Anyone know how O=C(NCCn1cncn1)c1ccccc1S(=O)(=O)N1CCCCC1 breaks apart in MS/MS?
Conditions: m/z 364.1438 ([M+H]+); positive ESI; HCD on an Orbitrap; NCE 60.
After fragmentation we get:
42.034	243	C2H4N+
86.096	209	C5H12N+
96.056	957	C4H6N3+
146.060	263	C9H8NO+
168.996	387	C7H5O3S+
170.071	217
184.006	341	C7H6NO3S+
210.022	999	C9H8NO3S+
